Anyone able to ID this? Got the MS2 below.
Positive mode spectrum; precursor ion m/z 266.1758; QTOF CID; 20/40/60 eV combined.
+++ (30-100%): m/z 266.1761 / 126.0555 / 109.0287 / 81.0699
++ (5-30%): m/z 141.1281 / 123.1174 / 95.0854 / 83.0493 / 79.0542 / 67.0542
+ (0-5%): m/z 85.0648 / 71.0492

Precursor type [M+H]+; M(neutral) = 266.1758 - 1.0073 = 265.1685 Da.
Mass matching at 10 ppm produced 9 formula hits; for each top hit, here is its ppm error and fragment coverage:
C8H23N7OS +0.2 ppm, 20%
C15H23NO3 +2.8 ppm, 98%
C13H25F2NS +3.6 ppm, 20%
C13H20FN5 -6.6 ppm, 24%
C9H24N5O2P +6.6 ppm, 30%
Given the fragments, C15H23NO3 is the most plausible formula (+2.8 ppm; RDBE 5).
Here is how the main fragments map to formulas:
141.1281 C9H17O+, loss of C6H7NO2
126.0555 C6H8NO2+, loss of C9H16O
123.1174 C9H15+, loss of C6H9NO3
109.0287 C6H5O2+, loss of C9H19NO
81.0699 C6H9+, loss of C9H15NO3
The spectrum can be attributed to 5-methyl-N-[2-(2-methylpropyl)oxan-3-yl]furan-2-carboxamide, C15H23NO3, Cc1ccc(C(=O)NC2CCCOC2CC(C)C)o1.
